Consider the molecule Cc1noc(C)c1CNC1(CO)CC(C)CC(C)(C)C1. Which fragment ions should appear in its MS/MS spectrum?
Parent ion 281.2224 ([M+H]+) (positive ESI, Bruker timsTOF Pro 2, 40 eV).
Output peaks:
68.0497 68 [C4H6N+]
79.0540 3 [C6H7+]
81.0701 14 [C6H9+]
82.0653 9 [C5H8N+]
95.0859 30 [C7H11+]
110.0604 100 [C6H8NO+]
127.0868 6 [C6H11N2O+]
137.1327 13 [C10H17+]
Collision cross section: 167.8
